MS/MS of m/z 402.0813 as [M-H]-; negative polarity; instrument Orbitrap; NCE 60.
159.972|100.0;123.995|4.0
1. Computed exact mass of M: 403.0888
2. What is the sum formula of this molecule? C17H23Cl2N3O2S
3. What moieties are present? tertiary amine, urea, thioether, benzene ring, morpholine, aryl chloride
4. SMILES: N(CC1(N2CCOCC2)CCSCC1)C(=O)Nc1ccc(Cl)c(Cl)c1
